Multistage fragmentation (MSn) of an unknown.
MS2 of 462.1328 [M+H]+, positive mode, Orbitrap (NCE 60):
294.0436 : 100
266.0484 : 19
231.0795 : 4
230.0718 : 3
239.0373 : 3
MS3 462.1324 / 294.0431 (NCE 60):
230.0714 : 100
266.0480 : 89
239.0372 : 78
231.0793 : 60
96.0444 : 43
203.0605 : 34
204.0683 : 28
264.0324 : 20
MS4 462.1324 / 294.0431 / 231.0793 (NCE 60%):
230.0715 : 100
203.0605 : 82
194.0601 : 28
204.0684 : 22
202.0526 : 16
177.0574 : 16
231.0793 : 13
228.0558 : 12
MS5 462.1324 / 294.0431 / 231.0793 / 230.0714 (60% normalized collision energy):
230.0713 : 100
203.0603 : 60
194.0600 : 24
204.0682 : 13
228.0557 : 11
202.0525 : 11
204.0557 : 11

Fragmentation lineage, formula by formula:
C24H21ClN5O3+, minus C8H12N2O2 gives C16H9ClN3O+, minus CClO gives C15H9N3+, minus H gives C15H8N3+
Question: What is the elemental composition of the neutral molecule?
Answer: C24H20ClN5O3
Question: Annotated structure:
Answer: COc1ccc(CNC(=O)c2cc(-c3cncc(Cl)c3)cnc2-c2ccccn2)nc1OC
